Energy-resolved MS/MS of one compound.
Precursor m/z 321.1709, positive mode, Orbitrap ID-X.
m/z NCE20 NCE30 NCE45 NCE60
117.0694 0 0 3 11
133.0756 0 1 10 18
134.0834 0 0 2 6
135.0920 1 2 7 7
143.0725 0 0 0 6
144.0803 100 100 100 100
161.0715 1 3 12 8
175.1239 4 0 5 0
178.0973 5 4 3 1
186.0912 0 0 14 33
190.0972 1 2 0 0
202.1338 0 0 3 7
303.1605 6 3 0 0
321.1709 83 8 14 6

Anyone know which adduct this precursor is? [M+H]+. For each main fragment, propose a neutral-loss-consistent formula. 161.0715 C9H9N2O+, 144.0803 C10H10N+, 133.0756 C8H9N2+. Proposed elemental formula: C19H20N4O. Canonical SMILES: O=C(NCCc1c[nH]c2ccccc12)c1ncnc2c1CCCC2.
